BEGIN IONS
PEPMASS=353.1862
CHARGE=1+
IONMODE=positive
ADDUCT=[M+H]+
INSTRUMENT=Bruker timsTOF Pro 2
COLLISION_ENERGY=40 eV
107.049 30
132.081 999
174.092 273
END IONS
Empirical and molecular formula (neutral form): C21H24N2O3. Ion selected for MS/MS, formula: C21H25N2O3+. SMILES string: CC(=O)N1CCc2ccccc2C1CC(=O)N(C)Cc1cccc(O)c1.
